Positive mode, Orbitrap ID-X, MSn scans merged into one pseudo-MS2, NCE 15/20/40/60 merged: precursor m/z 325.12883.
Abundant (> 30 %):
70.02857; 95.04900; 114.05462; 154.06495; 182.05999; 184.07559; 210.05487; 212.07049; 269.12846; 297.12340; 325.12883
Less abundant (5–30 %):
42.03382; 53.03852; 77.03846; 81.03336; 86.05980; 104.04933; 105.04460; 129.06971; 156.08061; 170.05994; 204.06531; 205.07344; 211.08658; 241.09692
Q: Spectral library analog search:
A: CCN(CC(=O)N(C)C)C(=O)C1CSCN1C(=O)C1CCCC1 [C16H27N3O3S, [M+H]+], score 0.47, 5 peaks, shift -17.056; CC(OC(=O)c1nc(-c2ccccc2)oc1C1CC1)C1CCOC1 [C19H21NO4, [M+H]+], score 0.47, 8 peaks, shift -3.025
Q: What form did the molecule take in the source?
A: [M+H]+
Q: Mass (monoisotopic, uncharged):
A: 324.1222
Q: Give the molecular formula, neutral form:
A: C17H16N4O3
Q: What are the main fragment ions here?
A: 114.05462 C5H8NO2+, 81.03336 C5H5O+, 70.02857 C3H4NO+
Q: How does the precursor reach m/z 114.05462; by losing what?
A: C12H9N3O
Q: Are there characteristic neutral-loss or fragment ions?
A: 77.03846 = phenyl
Q: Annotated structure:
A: O=C(c1nnn(-c2ccccc2)c1-c1ccco1)N1CCOCC1
